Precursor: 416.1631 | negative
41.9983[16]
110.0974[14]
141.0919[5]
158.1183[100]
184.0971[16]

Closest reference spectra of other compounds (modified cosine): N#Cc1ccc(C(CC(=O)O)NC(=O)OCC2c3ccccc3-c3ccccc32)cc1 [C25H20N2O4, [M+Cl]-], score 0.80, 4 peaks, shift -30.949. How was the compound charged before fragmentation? [M+Cl]-. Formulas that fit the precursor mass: C23H27NO4 (-0.8 ppm), C17H36NO2PS2 (+3.1 ppm), C16H32FN3O2S2 (+4.5 ppm); 29 CHNOPSFCl formulas within 5 ppm. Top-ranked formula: C23H27NO4. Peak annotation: 184.0971 C9H14NO3-, 158.1183 C8H16NO2-, 141.0919 C8H13O2-, 110.0974 C7H12N-, 41.9983 CNO-. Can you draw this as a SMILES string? CCCCCCC(NC(=O)OCC1c2ccccc2-c2ccccc21)C(=O)O. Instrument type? Orbitrap ID-X, MSn scans merged into one pseudo-MS2. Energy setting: NCE 15/20/40/60 merged.
